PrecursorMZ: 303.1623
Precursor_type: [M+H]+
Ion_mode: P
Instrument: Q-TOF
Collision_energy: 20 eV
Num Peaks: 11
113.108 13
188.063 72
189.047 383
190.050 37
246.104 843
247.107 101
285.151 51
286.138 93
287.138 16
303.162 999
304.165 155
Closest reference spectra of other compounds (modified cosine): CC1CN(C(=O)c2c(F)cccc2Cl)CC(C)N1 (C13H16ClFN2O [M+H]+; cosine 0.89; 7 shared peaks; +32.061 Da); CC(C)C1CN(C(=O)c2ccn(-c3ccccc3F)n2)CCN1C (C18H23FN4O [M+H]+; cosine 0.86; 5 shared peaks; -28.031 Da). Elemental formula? C16H19FN4O. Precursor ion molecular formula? C16H20FN4O+. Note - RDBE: 9. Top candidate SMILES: CC1CN(C(=O)c2ccn(-c3ccccc3F)n2)CC(C)N1.
